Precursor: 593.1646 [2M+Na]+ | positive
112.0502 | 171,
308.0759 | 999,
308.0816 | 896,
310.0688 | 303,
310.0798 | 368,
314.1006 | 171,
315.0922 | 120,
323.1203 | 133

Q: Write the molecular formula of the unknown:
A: C12H16ClN3O3
Q: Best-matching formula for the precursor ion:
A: C24H32Cl2N6NaO6+
Q: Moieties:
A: ester; piperidine; aryl chloride
Q: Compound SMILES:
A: CCOC(=O)C1CCCN(c2cn[nH]c(=O)c2Cl)C1
Q: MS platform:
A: Bruker timsTOF Pro 2
Q: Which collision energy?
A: 40 eV
Q: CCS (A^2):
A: 237.8
